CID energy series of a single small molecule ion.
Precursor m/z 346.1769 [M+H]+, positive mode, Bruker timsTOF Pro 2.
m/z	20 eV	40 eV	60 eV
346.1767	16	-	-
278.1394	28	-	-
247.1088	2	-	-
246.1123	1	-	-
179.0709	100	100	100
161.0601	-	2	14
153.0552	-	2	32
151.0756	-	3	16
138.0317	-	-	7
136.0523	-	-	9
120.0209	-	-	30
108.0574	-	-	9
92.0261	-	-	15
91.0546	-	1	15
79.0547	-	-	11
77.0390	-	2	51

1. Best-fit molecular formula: C18H23N3O4
2. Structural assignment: COc1cc(CN2CC(OC)CC2c2ncc[nH]2)cc2c1OCCO2
3. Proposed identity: 2-[(4R)-4-methoxy-1-[(8-methoxy-2,3-dihydro-1,4-benzodioxin-6-yl)methyl]pyrrolidin-2-yl]-1H-imidazole
